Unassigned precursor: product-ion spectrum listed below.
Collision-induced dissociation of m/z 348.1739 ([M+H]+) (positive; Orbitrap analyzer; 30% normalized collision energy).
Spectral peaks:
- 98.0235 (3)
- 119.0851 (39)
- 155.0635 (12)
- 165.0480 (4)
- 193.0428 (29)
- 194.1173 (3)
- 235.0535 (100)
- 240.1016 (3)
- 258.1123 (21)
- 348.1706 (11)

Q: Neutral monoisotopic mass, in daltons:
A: 347.1667
Q: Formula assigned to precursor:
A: C18H26N3O2S+
Q: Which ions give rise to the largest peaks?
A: 235.0535 C11H11N2O2S+; 193.0428 C9H9N2OS+; 155.0635 C7H11N2S+
Q: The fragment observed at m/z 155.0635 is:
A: C7H11N2S+
Q: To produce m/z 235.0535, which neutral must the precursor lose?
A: C7H15N
Q: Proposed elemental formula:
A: C18H25N3O2S
Q: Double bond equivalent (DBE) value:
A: 8
Q: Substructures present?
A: amide, lactam, thioether, pyridine
Q: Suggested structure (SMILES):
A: CCN1C(=O)C(CC(=O)NC2CCCCCC2)Sc2ncccc21
Q: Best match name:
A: N-CYCLOHEPTYL-2-{1-ETHYL-2-OXO-1H,2H,3H-PYRIDO[2,3-B][1,4]THIAZIN-3-YL}ACETAMIDE
